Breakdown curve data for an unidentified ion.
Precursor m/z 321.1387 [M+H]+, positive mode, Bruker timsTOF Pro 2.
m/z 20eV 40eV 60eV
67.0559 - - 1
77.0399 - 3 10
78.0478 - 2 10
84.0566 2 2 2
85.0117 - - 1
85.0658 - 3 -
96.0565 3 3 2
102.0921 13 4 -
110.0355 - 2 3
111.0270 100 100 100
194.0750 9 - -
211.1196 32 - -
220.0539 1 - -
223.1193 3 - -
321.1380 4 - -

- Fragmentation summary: 211.1196 C9H15N4O2+; 111.0270 C6H7S+; 102.0921 C5H12NO+
- Proposed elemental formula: C15H20N4O2S
- Propose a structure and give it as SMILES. Cc1ccc(Cn2nccc2NC(=O)NCC2CCCO2)s1
